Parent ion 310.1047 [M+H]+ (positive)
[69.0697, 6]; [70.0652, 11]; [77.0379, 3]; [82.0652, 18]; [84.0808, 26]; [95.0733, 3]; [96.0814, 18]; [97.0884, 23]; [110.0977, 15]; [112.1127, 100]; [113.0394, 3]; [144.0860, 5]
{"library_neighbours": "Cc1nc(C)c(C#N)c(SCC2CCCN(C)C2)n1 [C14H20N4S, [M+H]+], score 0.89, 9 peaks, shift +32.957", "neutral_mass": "309.0970", "candidate_formulas": "C14H19N3OS2 (+1.5 ppm), C9H19F4N3S2 (+5.7 ppm), C10H16F5NO4 (-8.2 ppm); 49 CHNOPSFCl formulas within 10 ppm", "formula": "C14H19N3OS2", "fragments": "112.1127 C7H14N+; 97.0884 C6H11N+; 84.0808 C5H10N+", "smiles": "c1(SCC2CCCN(C)C2)nc2ccsc2c(=O)n1C", "instrument": "Bruker timsTOF Pro 2", "collision_energy": "60 eV", "ccs": "165.3"}
